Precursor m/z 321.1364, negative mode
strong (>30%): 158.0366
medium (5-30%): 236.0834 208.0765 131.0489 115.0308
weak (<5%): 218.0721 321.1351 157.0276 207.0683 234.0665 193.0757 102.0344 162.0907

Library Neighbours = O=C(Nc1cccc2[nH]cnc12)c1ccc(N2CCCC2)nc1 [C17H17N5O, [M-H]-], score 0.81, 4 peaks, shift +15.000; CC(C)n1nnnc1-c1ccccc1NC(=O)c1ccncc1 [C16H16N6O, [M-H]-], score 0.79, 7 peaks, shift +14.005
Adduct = [M-H]-
Formula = C18H18N4O2
Fragments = 236.0834 C14H10N3O-; 158.0366 C8H4N3O-; 131.0489 C9H7O-
Smiles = CCCNC(=O)c1cccc(C(=O)Nc2cccc3cn[nH]c23)c1
Instrument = Bruker timsTOF Pro 2
Collision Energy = 40 eV
Ccs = 187.1
